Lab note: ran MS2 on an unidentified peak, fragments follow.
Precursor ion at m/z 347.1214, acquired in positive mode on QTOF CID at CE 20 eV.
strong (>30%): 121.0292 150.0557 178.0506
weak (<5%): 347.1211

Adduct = [M+H]+
Formula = C18H16F2N2O3
Smiles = NC(=O)COc1ccccc1C(=O)N1CCCc2c(F)ccc(F)c21
